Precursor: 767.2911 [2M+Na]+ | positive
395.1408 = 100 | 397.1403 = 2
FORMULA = C20H24N2O3S
INSTRUMENT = Bruker timsTOF Pro 2
COLLISION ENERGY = 20/40/60 eV combined
CCS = 264.5
